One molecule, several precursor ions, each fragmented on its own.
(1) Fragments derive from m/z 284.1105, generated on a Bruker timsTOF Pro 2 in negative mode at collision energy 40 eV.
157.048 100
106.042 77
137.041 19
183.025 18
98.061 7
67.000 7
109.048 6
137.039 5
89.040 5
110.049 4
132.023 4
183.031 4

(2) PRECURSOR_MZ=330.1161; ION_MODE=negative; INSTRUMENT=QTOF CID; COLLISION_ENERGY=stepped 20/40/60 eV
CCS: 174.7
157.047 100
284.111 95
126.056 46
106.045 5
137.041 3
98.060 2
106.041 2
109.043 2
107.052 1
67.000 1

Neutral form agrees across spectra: 285.1178 from 284.1105 as [M-H]-; 285.1179 from 330.1161 as [M+HCOO]-.
1. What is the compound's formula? C14H17F2NO3
2. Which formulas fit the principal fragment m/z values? from the [M-H]- precursor, 157.048 C8H7F2O-, 137.041 C8H6FO-, 106.042 C7H6O-, 98.061 C5H8NO-, 67.000 CHF2O-
3. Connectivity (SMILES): O=C(Cc1ccc(OC(F)F)cc1)NCC1(O)CCC1
4. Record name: 2-[4-(difluoromethoxy)phenyl]-N-[(1-hydroxycyclobutyl)methyl]acetamide
